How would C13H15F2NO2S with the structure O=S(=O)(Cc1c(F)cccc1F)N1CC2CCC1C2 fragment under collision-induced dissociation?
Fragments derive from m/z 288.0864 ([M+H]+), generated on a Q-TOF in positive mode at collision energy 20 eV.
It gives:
strong (>30%): 127.036 [C7H5F2+] 224.125
medium (5-30%): 96.082 [C6H10N+]
